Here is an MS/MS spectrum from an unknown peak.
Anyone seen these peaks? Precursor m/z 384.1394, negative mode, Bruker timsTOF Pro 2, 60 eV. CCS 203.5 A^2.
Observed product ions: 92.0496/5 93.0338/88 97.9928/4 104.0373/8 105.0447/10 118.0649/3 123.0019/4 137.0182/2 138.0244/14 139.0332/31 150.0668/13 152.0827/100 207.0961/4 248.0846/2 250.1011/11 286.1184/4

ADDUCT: [M-H]-
NEUTRAL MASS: 385.1460
PRECURSOR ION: C20H22N3O3S-
FRAGMENTS: 250.1011 C12H16N3OS-; 139.0332 C6H7N2S-; 93.0338 C6H5O-
FORMULA: C20H23N3O3S
RDBE: 11
GROUPS: amide, benzene ring, piperidine, thiazole
SMILES: O=C(Nc1nc(C2CC2)cs1)C1CCCN(C(=O)COc2ccccc2)C1
